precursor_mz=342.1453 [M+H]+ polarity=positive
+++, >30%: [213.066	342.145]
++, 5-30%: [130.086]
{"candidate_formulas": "C18H19N3O4 (+1.4 ppm), C16H16FN7O (-5.9 ppm), C13H25FNO6P (-6.8 ppm), C17H22F2NO2P (+7.0 ppm); 57 CHNOPSFCl formulas within 10 ppm", "formula": "C18H19N3O4", "fragments": "213.066 C12H9N2O2+, 130.086 C6H12NO2+", "groups": "carboxylic acid; urea; benzene ring; pyridine; piperidine", "name": "1-[(2-phenoxypyridin-4-yl)carbamoyl]piperidine-4-carboxylic acid", "smiles": "O=C(O)C1CCN(C(=O)Nc2ccnc(Oc3ccccc3)c2)CC1", "instrument": "Bruker timsTOF Pro 2", "collision_energy": "20 eV", "ccs": "186.5"}
